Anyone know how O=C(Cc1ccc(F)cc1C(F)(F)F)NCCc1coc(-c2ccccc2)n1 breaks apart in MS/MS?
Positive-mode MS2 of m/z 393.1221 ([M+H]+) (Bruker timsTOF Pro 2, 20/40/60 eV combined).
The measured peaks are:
69.0344 7
77.0395 3
91.0546 3
103.0546 2
104.0499 33
105.0339 10
115.0547 3
117.0702 10
127.0357 5
144.0812 12
160.0763 21
172.0762 93
177.0328 26
189.1030 5
393.1226 100
